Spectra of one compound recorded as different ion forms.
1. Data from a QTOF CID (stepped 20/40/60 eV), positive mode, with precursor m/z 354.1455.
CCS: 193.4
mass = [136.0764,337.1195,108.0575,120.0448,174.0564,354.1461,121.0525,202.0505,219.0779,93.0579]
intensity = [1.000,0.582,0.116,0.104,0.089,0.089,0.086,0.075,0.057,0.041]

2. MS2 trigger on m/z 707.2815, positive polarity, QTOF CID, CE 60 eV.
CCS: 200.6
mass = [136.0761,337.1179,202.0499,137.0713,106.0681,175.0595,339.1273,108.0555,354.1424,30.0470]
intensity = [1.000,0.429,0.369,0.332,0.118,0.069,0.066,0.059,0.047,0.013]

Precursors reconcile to 353.1382 from 354.1455 as [M+H]+, 353.1371 from 707.2815 as [2M+H]+.
Formula	C19H19N3O4
Fragments	from the [M+H]+ precursor, 337.1195 C19H17N2O4+; 174.0564 C10H8NO2+; 136.0764 C8H10NO+; 121.0525 C7H7NO+; 120.0448 C7H6NO+
Smiles	O(C)c1cccc(N2CC(C(=O)Nc3ccc(C(N)=O)cc3)CC2=O)c1
